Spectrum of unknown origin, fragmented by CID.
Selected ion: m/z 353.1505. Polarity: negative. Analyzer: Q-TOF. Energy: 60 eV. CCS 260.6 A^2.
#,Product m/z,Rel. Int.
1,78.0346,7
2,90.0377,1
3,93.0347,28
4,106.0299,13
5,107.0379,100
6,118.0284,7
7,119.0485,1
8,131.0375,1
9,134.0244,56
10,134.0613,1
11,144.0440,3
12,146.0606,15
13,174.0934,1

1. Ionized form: [M-H]-
2. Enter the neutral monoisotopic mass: 354.1580
3. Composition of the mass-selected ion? C20H21N2O4-
4. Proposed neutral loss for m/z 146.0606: C11H13NO3
5. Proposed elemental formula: C20H22N2O4
6. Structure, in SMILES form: Oc1ccc(NC(=O)C2CCCCN2Cc2ccccc2)cc1C(=O)O
